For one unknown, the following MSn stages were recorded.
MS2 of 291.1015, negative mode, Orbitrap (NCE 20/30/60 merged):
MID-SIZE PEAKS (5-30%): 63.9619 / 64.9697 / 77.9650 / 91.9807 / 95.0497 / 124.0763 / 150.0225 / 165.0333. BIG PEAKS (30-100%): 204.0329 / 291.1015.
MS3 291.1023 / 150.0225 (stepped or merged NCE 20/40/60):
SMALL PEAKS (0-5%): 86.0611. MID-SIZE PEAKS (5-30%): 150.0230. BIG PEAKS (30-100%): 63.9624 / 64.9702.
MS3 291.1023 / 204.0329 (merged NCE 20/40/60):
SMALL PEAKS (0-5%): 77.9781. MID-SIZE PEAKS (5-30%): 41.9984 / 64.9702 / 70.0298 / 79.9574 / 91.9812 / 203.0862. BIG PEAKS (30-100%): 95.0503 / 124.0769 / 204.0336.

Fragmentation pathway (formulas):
C11H19N2O5S-, minus C7H11NO2 gives C4H8NO3S-
C11H19N2O5S-, minus C4H9NO gives C7H10NO4S-
ADDUCT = [M-H]-
FORMULA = C11H20N2O5S
SMILES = O=C(O)CCC1CCN(S(=O)(=O)N2CCOCC2)C1
